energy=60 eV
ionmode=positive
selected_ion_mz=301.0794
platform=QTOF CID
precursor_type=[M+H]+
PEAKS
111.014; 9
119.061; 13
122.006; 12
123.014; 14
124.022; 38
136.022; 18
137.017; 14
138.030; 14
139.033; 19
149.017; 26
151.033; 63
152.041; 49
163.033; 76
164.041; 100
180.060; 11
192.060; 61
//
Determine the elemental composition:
C11H16N4O2S2
Structure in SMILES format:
Cc1nc(NCCNS(C)(=O)=O)c2c(C)csc2n1
